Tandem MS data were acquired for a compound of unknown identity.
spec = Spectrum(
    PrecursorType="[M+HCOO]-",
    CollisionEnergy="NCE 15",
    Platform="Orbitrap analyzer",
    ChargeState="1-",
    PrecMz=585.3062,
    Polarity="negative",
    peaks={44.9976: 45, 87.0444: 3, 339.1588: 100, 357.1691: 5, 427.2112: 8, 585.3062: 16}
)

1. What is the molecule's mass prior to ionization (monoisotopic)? 540.3087
2. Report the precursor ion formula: C33H45O9-
3. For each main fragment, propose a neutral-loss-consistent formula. 427.2112 C25H31O6-; 357.1691 C21H25O5-; 339.1588 C21H23O4-; 44.9976 CHO2-
4. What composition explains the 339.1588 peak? C21H23O4-
5. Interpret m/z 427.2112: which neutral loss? C8H14O3
6. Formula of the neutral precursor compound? C32H44O7
7. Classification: Pregnane steroids
8. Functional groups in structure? ester; ketone; alcohol; steroid-type tetracycle
9. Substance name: Ciclesonide
10. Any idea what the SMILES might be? O1C(C2CCCCC2)OC2(C(=O)COC(=O)C(C)C)C1CC1C3CCC4=CC(=O)C=CC4(C)C3C(O)CC12C
